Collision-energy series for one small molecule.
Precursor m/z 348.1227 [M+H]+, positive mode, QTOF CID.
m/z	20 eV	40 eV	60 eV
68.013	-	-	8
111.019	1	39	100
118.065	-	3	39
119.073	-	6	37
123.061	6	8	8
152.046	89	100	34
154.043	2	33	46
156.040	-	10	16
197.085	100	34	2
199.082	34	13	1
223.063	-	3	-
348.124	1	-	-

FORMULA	C16H18ClN5O2
SMILES	COc1cc(NC(=O)N2CCN(c3ccccc3Cl)CC2)ncn1
